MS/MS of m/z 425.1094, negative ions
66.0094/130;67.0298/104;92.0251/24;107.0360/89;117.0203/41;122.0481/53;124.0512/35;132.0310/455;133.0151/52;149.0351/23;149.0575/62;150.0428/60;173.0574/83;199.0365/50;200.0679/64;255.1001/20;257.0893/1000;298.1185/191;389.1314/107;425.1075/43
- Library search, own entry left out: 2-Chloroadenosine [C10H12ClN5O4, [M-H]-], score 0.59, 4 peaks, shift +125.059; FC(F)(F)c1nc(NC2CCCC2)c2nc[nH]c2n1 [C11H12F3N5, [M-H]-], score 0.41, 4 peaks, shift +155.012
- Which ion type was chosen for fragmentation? [M+Cl]-
- Neutral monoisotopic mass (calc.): 390.1400
- Which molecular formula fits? C15H18N8O5
- SMILES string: CNC(=O)c1cnn(-c2nc(N)c3ncn(C4OC(CO)C(O)C4O)c3n2)c1
- Substance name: Regadenoson
- MS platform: Orbitrap ID-X, MSn scans merged into one pseudo-MS2
- Which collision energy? stepped or merged NCE 20/30/40/60
